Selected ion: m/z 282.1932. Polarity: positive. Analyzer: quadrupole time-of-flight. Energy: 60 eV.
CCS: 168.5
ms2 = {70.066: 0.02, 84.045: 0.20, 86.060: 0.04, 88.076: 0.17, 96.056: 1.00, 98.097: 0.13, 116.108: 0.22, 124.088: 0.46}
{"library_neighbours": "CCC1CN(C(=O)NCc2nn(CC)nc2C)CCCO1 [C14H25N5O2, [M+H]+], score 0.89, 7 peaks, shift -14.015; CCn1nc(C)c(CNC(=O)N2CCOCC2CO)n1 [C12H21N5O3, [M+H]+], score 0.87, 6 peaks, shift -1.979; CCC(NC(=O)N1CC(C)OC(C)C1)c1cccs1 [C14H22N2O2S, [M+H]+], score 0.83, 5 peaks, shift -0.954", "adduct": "[M+H]+", "candidate_formulas": "C13H23N5O2 (+2.7 ppm), C11H28N3O3P (-3.2 ppm), C12H28ClN3O2 (-3.8 ppm), C8H24ClN9 (+5.7 ppm), C12H27NO6 (+7.4 ppm); 7 CHNOPSFCl formulas within 10 ppm", "formula": "C13H23N5O2", "smiles": "CCn1nc(C)c(CNC(=O)N2CCCOCC2C)n1"}
